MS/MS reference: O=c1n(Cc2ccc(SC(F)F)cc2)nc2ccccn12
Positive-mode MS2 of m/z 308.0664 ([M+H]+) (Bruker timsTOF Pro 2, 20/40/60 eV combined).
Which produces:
# W (≤ 5 %)
122.019,77.039
# M (5–30 %)
308.068,148.051,79.055
# S (> 30 %)
173.024,123.027
